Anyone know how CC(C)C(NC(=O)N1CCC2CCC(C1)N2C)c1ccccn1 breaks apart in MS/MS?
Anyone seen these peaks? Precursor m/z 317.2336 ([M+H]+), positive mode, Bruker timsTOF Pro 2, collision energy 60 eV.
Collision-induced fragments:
strong (>30%): 134.097 [C9H12N+] 118.066 [C8H8N+] 93.057 [C6H7N+] 119.073 [C8H9N+]
medium (5-30%): 92.050 [C6H6N+] 141.139 [C8H17N2+] 106.065 [C7H8N+] 113.107 [C6H13N2+] 78.033 [C5H4N+]
weak (<5%): 98.096 [C6H12N+] 96.080 [C6H10N+] 112.112 [C7H14N+] 79.054 [C6H7+] 94.065 [C6H8N+]
CCS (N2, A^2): 176.5
